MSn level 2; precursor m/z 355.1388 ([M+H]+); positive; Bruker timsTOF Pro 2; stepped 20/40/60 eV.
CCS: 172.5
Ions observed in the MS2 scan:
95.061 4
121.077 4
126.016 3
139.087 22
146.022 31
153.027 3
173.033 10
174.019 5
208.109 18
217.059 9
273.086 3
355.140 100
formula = C16H17F3N4O2
smiles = Cc1cnn(CC2CN(C(=O)c3ncccc3C(F)(F)F)CCO2)c1
